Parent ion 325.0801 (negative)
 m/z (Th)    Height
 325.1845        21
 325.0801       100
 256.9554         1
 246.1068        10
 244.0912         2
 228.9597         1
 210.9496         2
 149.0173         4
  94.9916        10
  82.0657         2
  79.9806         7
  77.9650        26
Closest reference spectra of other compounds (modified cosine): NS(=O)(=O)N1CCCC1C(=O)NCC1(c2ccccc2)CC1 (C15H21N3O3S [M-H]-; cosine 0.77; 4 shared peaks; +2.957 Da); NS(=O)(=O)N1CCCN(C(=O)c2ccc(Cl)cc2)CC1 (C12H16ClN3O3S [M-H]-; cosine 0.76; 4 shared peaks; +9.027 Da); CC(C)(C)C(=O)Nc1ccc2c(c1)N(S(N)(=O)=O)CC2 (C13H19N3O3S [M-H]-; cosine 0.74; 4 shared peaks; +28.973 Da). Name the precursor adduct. [M-H]-. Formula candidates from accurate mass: C13H18N4O2S2 (+0.8 ppm), C11H20FN2O4PS (+2.6 ppm), C15H16ClF5 (+4.0 ppm); 44 CHNOPSFCl formulas within 5 ppm. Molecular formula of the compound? C13H18N4O2S2. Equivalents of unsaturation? 7. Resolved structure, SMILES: NS(=O)(=O)NCC1CCCN(c2nc3ccccc3s2)C1. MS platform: Orbitrap ID-X. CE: 20% (normalized).
